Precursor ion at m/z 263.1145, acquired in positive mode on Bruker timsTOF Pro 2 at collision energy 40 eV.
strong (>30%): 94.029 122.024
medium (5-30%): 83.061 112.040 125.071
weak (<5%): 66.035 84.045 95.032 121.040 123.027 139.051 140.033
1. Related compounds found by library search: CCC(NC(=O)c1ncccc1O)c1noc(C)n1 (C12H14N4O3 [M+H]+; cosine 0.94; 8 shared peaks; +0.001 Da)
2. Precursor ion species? [M+H]+
3. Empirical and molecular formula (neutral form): C12H14N4O3
4. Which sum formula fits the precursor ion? C12H15N4O3+
5. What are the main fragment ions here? 122.024 C6H4NO2+; 94.029 C5H4NO+; 83.061 C4H7N2+
6. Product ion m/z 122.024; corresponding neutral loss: C6H11N3O
7. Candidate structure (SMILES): Cc1nc(C(C)(C)NC(=O)c2ncccc2O)no1
